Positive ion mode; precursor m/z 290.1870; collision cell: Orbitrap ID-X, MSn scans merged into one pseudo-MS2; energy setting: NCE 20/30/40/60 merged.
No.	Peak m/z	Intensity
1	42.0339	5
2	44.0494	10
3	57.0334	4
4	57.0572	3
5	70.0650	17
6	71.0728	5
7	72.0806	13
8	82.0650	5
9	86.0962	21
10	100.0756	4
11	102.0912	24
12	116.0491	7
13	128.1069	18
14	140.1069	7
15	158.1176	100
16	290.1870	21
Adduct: [M+H]+
Precursor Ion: C16H24N3O2+
Formula: C16H23N3O2
Groups: alcohol; secondary amine; tertiary amine; nitrile; benzene ring; morpholine
Smiles: CC1COCC(CO)(CNCc2ccc(C#N)cc2)N1C
